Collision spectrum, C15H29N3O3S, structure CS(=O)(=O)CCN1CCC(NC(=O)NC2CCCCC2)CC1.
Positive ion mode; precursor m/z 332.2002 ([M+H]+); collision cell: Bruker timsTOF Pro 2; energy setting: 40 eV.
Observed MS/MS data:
- abundant [above 30% of base peak]: 190.0904 [C8H16NO2S+], 136.0435 [C4H10NO2S+], 233.0962 [C9H17N2O3S+], 111.1052 [C7H13N+]
- less abundant [5-30%]: 139.0875 [C7H11N2O+], 110.0973 [C7H12N+], 96.0817 [C6H10N+], 207.1170 [C8H19N2O2S+], 153.1030 [C8H13N2O+], 83.0739 [C5H9N+]
- low abundance [below 5%]: 126.0921 [C7H12NO+], 188.0743 [C8H14NO2S+], 83.0865 [C6H11+], 107.0168 [C3H7O2S+], 162.0585 [C6H12NO2S+]
